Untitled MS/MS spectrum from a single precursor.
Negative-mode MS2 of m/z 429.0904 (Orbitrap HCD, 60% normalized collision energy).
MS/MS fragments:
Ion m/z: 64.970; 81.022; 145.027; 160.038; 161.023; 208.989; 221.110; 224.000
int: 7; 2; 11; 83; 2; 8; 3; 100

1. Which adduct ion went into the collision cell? [M-H]-
2. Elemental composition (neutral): C19H18F4N2O3S
3. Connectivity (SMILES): O=C1CC(CNS(=O)(=O)c2cccc(C(F)(F)F)c2)CN1Cc1ccc(F)cc1
